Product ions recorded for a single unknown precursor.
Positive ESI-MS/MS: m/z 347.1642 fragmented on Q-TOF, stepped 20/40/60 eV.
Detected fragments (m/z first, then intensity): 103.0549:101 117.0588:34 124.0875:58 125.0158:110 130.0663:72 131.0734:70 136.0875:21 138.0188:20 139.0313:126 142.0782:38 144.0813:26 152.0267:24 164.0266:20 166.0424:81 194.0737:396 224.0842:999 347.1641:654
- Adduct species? [M+H]+
- MolecularFormula: C18H23ClN4O
- Inferred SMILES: CC1COC(c2cccc(Cl)c2)CN1Cc1nnc2n1CCCC2
